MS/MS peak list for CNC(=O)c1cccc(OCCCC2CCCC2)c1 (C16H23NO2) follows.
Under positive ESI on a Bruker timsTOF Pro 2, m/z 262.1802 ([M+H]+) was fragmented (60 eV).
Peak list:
**big peaks, over 30%** 93.0337 [C6H5O+]; 77.0387 [C6H5+]
**mid-size peaks, 5 to 30%** 121.0288 [C7H5O2+]; 119.0363 [C7H5NO+]; 95.0493 [C6H7O+]; 69.0702 [C5H9+]; 65.0384 [C5H5+]
**small peaks, up to 5%** 79.0541 [C6H7+]; 67.0556 [C5H7+]
Collision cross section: 174.9
